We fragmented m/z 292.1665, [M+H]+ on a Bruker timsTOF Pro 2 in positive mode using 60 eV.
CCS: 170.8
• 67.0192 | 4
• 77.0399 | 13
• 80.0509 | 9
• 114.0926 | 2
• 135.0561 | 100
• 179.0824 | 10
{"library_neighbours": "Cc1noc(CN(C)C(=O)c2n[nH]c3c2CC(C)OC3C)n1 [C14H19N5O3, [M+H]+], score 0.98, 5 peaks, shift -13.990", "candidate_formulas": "C14H26ClNO3 (-3.1 ppm), C15H21N3O3 (+3.2 ppm), C13H18FN7 (-5.3 ppm), C15H21F4N (-6.1 ppm); 15 CHNOPSFCl formulas within 10 ppm", "formula": "C15H21N3O3", "fragments": "179.0824 C9H11N2O2+, 135.0561 C7H7N2O+, 80.0509 C5H6N+, 77.0399 C6H5+, 67.0192 C4H3O+", "rdbe": "7", "groups": "amide; pyrazole", "smiles": "C1CCOC12CN(C(=O)c1n[nH]c3c1CC(C)OC3C)C2", "name": "rac-2-[(5R,7S)-5,7-dimethyl-1H,4H,5H,7H-pyrano[3,4-c]pyrazole-3-carbonyl]-5-oxa-2-azaspiro[3.4]octane"}
